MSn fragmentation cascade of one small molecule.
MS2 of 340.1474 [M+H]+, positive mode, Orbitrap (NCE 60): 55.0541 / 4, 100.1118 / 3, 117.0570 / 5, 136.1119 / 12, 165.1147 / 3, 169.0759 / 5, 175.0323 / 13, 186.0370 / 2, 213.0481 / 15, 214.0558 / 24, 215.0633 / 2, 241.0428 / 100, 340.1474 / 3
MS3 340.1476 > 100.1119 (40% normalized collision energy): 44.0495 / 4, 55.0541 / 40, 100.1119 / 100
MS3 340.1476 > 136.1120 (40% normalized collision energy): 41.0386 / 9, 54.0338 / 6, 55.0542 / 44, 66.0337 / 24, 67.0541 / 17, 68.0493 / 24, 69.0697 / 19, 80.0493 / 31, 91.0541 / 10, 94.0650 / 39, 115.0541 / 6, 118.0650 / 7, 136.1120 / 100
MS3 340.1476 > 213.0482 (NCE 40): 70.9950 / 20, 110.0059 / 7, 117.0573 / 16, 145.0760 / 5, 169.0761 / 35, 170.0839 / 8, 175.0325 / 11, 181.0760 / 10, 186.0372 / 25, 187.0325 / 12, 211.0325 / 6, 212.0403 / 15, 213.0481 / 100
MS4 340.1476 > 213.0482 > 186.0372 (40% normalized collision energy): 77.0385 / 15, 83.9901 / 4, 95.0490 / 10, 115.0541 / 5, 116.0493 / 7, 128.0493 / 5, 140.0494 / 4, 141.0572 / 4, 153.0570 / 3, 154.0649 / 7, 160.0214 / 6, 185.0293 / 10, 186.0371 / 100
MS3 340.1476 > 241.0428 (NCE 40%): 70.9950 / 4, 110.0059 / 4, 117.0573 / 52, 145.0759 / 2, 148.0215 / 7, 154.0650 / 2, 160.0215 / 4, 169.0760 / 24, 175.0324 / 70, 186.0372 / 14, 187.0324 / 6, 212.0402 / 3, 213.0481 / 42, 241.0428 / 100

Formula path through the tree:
C19H22N3OS+ -(C13H8N2OS)-> C6H14N+
C19H22N3OS+ -(C7H13NO)-> C12H9N2S+ -(CHN)-> C11H8NS+
C19H22N3OS+ -(C6H13N)-> C13H9N2OS+
From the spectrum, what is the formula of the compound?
C19H21N3OS
Putative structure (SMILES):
CC1CCN(C(=O)Cc2csc3nc(-c4ccccc4)cn23)CC1
